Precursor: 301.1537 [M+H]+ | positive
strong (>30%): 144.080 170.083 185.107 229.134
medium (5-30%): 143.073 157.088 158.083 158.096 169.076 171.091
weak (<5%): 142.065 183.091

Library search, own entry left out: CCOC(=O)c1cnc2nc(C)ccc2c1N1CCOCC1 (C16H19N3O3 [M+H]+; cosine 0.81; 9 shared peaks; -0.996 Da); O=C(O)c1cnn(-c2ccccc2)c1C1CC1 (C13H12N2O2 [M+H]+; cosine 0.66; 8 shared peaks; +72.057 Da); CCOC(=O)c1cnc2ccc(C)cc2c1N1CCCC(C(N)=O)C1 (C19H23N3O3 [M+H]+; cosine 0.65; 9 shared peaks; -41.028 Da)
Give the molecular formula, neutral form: C17H20N2O3
Identify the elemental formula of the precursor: C17H21N2O3+
Interpret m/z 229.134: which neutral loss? C3H4O2
Which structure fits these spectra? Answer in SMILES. CCOC(=O)c1cnc2ccc(C)cc2c1N1CCOCC1
Which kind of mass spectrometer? Orbitrap ID-X
CE: NCE 60%
